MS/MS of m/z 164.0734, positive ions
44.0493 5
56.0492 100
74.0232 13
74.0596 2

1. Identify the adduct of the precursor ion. [M]+
2. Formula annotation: C6H14NO2S+
3. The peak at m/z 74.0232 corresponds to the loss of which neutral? C4H10S
4. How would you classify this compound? Carboxylic acids and derivatives / Amino acids, peptides, and analogues
5. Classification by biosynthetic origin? Amino acids and Peptides; Small peptides
6. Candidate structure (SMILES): C[S+](C)CCC(N)C(=O)O
7. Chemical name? S-Methyl-L-methionine
8. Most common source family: Brassicaceae
9. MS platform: Orbitrap ID-X
10. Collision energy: NCE 60%
